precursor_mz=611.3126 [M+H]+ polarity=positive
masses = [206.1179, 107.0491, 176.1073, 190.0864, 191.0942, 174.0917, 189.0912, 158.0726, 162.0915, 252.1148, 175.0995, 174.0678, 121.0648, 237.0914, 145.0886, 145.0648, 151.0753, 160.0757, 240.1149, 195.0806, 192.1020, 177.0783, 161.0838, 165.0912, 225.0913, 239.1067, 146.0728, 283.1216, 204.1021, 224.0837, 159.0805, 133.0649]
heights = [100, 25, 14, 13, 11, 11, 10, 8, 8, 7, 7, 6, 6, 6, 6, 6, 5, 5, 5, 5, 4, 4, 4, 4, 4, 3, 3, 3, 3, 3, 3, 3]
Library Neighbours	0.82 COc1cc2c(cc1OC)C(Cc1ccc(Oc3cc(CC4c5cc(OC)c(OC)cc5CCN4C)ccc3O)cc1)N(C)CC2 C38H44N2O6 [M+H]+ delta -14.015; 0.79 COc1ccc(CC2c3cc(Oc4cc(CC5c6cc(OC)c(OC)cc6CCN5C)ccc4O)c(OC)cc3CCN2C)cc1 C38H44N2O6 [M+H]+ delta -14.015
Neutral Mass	610.3043
Formula	C37H42N2O6
Class	Benzylisoquinolines
Smiles	COc1cc2c(cc1OC)C(Cc1ccc(O)c(Oc3cc4c(cc3OC)CCN(C)C4Cc3ccc(O)cc3)c1)N(C)CC2
Name	Liensinine
Instrument	Orbitrap ID-X
Collision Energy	60% (normalized)
